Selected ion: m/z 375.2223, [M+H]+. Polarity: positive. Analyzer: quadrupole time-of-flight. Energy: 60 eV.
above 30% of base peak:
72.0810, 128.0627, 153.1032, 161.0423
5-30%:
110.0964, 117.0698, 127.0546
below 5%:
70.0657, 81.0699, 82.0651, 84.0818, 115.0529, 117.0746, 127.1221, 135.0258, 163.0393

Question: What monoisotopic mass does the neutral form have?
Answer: 374.2140
Question: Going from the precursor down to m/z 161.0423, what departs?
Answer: C10H22N4O
Question: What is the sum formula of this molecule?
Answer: C20H30N4OS
Question: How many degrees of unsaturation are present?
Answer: 8
Question: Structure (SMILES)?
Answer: C1(NC(=O)NC(C)c2cc3ccccc3s2)CCN(CCN(C)C)CC1
Question: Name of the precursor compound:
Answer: 3-[1-(1-benzothiophen-2-yl)ethyl]-1-{1-[2-(dimethylamino)ethyl]piperidin-4-yl}urea
